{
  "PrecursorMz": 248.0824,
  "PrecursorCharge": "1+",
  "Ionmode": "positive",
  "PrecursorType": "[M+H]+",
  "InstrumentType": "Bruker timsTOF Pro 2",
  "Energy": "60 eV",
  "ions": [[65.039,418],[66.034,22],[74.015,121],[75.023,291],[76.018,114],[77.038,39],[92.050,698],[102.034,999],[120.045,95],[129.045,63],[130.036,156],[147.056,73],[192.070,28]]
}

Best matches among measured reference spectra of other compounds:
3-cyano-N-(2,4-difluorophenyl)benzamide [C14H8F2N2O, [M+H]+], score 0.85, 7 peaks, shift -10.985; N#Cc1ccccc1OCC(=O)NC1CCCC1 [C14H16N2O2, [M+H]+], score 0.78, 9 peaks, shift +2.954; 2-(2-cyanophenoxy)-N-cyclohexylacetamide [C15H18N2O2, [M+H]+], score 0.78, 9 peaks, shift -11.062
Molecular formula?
C15H9N3O
What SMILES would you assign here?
N#Cc1ccc(Oc2ncnc3ccccc23)cc1
